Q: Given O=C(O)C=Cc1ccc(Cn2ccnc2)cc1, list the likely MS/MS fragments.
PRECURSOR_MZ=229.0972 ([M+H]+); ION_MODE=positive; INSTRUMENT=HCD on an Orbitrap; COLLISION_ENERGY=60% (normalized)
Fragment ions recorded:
High [30-100%]: m/z 115.0540 [C9H7+]
Mid [5-30%]: m/z 55.0176 [C3H3O+], 68.9968 [C3HO2+], 91.0539 [C7H7+], 105.0696 [C8H9+], 161.0597 [C10H9O2+]
Low [0-5%]: m/z 79.0539 [C6H7+], 133.0647 [C9H9O+]
